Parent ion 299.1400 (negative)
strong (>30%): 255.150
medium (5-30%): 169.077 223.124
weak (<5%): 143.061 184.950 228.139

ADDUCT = [M-H]-
FORMULA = C17H20N2O3
FRAGMENTS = 255.150 C16H19N2O-, 223.124 C15H15N2-, 169.077 C11H9N2-
SMILES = COC1CCC(C(=O)O)(n2cc(-c3ccccc3)cn2)CC1
INSTRUMENT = Orbitrap ID-X
COLLISION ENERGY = NCE 30%
